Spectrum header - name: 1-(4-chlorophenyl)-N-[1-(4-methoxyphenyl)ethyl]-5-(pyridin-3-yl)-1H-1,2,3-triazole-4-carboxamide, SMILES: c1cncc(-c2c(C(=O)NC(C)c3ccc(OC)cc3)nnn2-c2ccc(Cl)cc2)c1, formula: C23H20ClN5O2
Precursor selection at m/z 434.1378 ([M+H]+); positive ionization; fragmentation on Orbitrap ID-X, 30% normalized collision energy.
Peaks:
#mass	rel. int.
434.1372	6
273.0429	7
272.0590	3
257.0477	6
255.0320	6
229.0530	61
228.0452	3
150.0914	4
135.0805	100
